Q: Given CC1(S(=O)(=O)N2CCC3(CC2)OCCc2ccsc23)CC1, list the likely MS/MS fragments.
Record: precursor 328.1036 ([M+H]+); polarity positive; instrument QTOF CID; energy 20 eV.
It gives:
111.027	10	C6H7S+
148.044	5	C5H10NO2S+
153.038	35	C8H9OS+
163.059	8	C10H11S+
165.038	6	C9H9OS+
165.074	11	C10H13S+
175.058	7	C11H11S+
181.069	3	C10H13OS+
190.070	4	C11H12NS+
208.080	11	C11H14NOS+
246.132	4
264.142	67
310.093	7	C15H20NO2S2+
328.104	100	C15H22NO3S2+
CCS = 172.9
